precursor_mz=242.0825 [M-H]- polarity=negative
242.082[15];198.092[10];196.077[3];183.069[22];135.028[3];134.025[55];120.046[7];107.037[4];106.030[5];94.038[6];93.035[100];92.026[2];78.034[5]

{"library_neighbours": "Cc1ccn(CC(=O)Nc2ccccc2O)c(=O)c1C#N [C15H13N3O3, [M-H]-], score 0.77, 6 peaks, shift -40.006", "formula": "C14H13NO3", "neutral_losses": "CO2 (carbon dioxide) to 198.092", "smiles": "CN(C(=O)Oc1ccccc1)c1ccc(O)cc1", "name": "phenyl N-(4-hydroxyphenyl)-N-methylcarbamate", "instrument": "Bruker timsTOF Pro 2", "collision_energy": "stepped 20/40/60 eV", "ccs": "162.1"}
